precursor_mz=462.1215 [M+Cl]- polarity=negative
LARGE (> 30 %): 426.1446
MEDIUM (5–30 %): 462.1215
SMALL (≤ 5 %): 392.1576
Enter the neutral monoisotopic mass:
427.1517
Write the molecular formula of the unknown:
C18H23F6N3S
Can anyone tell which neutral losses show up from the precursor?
ClH (hydrogen chloride) to 426.1446
Anyone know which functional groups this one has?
tertiary amine; benzene ring; trifluoromethyl
Which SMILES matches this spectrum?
CN(C)C1CCCCC1NC(=S)NCc1cc(C(F)(F)F)cc(C(F)(F)F)c1
Name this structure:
1-(3,5-Bis(trifluoromethyl)benzyl)-3-((1S,2S)-2-(dimethylamino)cyclohexyl)thiourea
Instrument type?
Orbitrap ID-X
Collision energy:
20% (normalized)
